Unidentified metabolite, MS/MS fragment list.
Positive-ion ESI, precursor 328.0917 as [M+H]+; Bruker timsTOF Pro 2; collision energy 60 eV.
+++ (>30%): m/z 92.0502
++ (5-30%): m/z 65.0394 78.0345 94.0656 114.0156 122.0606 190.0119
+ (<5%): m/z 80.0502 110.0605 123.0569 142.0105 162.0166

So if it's [M+H]+, the molecule itself is 328.0917 - 1.0073 = 327.0844 Da.
Taking C14H12F3N3O3 from the 68 candidates at 10 ppm (+4.1 ppm error, RDBE 9).
What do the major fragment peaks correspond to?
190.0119 C7H3F3NO2+, loss of C7H10N2O
162.0166 C6H3F3NO+, loss of C8H10N2O2
122.0606 C7H8NO+, loss of C7H5F3N2O2
94.0656 C6H8N+, loss of C8H5F3N2O3
Structural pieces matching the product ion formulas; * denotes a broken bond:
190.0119 *C(=O)c1ccc(C(F)(F)F)[nH]c1=O
162.0166 *c1ccc(C(F)(F)F)[nH]c1=O
122.0606 *Cc1cccnc1OC
94.0656 *Cc1cccnc1*
Output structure COc1ncccc1CNC(=O)c1ccc(C(F)(F)F)[nH]c1=O, formula C14H12F3N3O3.
